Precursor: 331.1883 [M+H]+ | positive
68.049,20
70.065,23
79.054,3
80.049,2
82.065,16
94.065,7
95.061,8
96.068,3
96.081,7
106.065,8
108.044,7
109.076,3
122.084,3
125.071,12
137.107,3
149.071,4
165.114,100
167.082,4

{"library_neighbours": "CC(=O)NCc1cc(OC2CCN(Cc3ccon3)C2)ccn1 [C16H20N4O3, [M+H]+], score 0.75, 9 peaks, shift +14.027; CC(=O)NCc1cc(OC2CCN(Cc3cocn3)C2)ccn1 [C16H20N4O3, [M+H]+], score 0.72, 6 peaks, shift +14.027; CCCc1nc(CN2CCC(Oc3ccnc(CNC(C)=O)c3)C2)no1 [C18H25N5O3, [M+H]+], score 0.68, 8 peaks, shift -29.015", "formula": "C16H22N6O2", "precursor_ion": "C16H23N6O2+", "fragments": "165.114 C8H13N4+; 125.071 C6H9N2O+; 106.065 C7H8N+; 95.061 C5H7N2+; 94.065 C6H8N+; 82.065 C5H8N+; 70.065 C4H8N+; 68.049 C4H6N+", "smiles": "CC(=O)NCc1cc(OC2CCN(Cc3cn(C)nn3)C2)ccn1", "instrument": "Bruker timsTOF Pro 2", "collision_energy": "40 eV", "ccs": "172.9"}
